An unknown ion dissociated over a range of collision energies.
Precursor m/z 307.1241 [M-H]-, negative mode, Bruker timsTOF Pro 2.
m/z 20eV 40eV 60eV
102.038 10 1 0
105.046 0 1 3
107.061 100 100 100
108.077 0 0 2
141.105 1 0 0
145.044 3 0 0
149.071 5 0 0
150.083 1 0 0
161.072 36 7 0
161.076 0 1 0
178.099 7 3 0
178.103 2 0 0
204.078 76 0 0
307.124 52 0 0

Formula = C14H20N4O2S
Smiles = Cc1ccc(NC(=O)CCNC(=O)N2CCSCC2)nc1
